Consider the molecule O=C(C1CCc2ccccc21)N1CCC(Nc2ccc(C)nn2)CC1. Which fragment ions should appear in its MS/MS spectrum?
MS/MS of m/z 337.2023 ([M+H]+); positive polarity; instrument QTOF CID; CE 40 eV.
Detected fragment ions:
intense, above 30% of base peak: 117.070, 110.072. moderate, 5-30%: 193.145, 176.118, 115.055, 84.081. faint, below 5%: 337.203, 122.071, 112.088, 91.054, 82.065.
Ion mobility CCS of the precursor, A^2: 172.7
